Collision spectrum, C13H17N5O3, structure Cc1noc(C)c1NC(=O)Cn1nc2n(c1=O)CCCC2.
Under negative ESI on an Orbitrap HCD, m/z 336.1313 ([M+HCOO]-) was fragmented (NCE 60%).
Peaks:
mz,intensity
138.0667,111
138.0429,115
125.0350,20
123.0194,85
111.0558,76
98.0354,32
98.0241,33
96.0324,49
83.0245,104
70.0293,45
44.9977,999
41.9981,220
